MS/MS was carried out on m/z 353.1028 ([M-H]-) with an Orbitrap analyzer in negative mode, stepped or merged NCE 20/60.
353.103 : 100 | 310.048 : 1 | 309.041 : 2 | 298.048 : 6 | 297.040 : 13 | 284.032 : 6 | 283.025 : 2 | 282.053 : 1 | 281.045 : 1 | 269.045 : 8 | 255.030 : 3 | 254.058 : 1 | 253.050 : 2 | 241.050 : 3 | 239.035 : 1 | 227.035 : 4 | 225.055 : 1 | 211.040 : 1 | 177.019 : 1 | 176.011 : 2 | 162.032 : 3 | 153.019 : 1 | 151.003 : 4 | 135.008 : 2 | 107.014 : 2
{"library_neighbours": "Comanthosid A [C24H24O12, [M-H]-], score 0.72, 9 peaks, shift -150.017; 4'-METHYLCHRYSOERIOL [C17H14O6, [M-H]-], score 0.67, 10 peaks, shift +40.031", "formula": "C20H18O6", "fragments": "297.040 C16H9O6-; 284.032 C15H8O6-; 269.045 C15H9O5-", "diagnostic_ions": "151.003 = flavonoid A-ring RDA ion (1,3A-)", "np_class": "Shikimates and Phenylpropanoids > Isoflavonoids", "smiles": "CC(C)=CCc1cc(-c2coc3cc(O)cc(O)c3c2=O)cc(O)c1O", "name": "Glycyrrhisoflavone"}
